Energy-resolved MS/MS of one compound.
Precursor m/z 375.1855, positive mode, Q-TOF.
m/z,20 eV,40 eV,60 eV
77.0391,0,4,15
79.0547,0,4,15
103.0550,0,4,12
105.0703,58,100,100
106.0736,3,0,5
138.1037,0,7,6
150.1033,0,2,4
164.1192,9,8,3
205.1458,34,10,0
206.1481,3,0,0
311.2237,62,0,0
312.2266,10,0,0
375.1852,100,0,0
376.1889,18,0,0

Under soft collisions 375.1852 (C19H27N4O2S+) leads; under hard collisions 105.0703 (C8H9+) leads.
Adduct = [M+H]+
Fragments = 205.1458 C11H17N4+; 105.0703 C8H9+; 103.0550 C8H7+; 79.0547 C6H7+; 77.0391 C6H5+
Formula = C19H26N4O2S
Smiles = CC(C)c1ccnc(N2CCN(S(=O)(=O)Cc3cccc(C)c3)CC2)n1
